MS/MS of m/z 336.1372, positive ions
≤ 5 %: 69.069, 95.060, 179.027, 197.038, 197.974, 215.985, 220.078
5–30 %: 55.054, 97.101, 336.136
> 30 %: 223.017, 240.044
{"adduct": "[M+H]+", "neutral_mass": "335.1304", "candidate_formulas": "C16H21N3O3S (-1.3 ppm), C9H24ClFN5O3P (+3.0 ppm), C24H17NO (-3.3 ppm), C9H21N9OS2 (-3.4 ppm); 31 CHNOPSFCl formulas within 5 ppm", "formula": "C16H21N3O3S", "smiles": "n1(C)c(=O)c2cc(C(=O)NC3CCCCCC3)sc2n(C)c1=O", "instrument": "Orbitrap ID-X", "collision_energy": "NCE 30"}
